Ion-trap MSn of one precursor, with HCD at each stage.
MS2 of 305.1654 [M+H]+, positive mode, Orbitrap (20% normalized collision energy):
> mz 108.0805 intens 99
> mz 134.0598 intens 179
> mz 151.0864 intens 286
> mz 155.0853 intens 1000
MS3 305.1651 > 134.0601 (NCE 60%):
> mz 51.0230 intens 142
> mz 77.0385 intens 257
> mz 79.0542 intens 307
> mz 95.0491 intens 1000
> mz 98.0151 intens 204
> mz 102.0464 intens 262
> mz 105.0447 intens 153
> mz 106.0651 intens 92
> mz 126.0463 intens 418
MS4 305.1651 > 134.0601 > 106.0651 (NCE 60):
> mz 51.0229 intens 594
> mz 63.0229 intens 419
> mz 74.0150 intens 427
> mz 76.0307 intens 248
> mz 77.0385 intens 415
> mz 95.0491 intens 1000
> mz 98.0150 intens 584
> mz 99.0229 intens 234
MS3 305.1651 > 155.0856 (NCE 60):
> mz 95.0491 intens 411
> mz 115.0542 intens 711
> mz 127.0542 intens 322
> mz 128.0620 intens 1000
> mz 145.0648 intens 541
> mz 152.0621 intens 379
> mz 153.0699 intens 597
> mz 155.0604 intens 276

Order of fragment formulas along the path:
C20H21N2O+ -(C12H13N)-> C8H8NO+ -(CO)-> C7H8N+
C20H21N2O+ -(C8H10N2O)-> C12H11+
- Which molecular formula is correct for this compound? C20H20N2O
- Translate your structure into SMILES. Cc1ccc(N)cc1C(=O)NC(C)c1cccc2ccccc12
